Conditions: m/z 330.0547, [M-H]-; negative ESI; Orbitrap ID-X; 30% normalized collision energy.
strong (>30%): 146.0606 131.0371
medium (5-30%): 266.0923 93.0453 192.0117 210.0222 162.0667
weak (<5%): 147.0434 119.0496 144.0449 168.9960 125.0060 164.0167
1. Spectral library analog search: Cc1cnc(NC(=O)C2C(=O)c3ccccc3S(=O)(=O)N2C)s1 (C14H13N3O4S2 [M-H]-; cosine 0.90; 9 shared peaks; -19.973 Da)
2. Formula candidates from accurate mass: C11H17F3NO3PS (+0.3 ppm), C7H14F5N3O4S (-1.6 ppm), C15H13N3O4S (-2.1 ppm), C8H16ClFN5O4P (+2.2 ppm), C15H10F5NO2 (-3.6 ppm); 40 CHNOPSFCl formulas within 5 ppm
3. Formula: C15H13N3O4S
4. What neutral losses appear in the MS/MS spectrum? O2S (sulfur dioxide) to 266.0923
5. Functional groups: amide, sulfonamide, benzene ring, pyridine
6. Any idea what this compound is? piroxicam
7. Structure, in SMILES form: CN1C(C(=O)Nc2ccccn2)=C(O)c2ccccc2S1(=O)=O
